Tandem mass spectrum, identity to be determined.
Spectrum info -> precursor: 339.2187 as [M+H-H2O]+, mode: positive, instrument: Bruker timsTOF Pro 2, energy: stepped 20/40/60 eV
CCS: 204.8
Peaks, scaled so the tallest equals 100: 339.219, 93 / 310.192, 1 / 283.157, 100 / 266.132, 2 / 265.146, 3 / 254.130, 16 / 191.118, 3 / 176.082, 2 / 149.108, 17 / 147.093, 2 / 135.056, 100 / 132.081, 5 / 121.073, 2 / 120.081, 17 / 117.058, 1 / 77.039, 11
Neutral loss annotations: C4H8 (butene) to 283.157. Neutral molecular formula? C20H28N4O2. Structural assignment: c1cc(C(CC)N(C)C(=O)NCc2ccc(OC(C)(C)C)nc2)ccn1.
